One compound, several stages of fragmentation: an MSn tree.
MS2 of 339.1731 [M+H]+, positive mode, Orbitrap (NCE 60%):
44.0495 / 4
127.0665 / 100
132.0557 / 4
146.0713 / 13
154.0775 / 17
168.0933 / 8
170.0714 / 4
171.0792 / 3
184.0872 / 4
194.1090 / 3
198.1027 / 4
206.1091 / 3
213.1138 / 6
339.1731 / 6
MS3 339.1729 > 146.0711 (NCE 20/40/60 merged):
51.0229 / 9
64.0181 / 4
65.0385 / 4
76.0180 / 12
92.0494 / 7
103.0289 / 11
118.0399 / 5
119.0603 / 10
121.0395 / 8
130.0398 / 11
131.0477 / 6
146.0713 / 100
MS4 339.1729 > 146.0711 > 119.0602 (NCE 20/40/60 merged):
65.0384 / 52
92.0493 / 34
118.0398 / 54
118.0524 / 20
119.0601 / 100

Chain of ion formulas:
C18H20FN6+ -(C10H12FN3)-> C8H8N3+ -(CHN)-> C7H7N2+
Q: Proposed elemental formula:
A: C18H19FN6
Q: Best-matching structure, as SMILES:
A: CCc1ncnc(N2CC3CN(c4ccc(C#N)nc4)CC3C2)c1F
